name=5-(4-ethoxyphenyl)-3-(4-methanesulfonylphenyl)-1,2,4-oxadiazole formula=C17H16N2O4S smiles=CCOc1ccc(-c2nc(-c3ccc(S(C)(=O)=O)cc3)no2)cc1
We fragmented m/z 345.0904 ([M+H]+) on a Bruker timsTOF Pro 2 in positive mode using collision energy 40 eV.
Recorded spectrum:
+++ [>30%]:
121.0290
++ [5-30%]:
93.0342 [C6H5O+], 149.0601
CCS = 189.8
